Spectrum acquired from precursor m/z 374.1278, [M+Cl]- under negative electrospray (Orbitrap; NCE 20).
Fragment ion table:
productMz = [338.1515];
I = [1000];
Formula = C19H21N3O3
Fragments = 338.1515 C19H20N3O3-
Neutral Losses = ClH (hydrogen chloride) to 338.1515
Name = N-({[(furan-2-yl)methyl]carbamoyl}methyl)-4-(1H-indol-3-yl)butanamide
Smiles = c1coc(CNC(=O)CNC(=O)CCCc2c[nH]c3ccccc23)c1
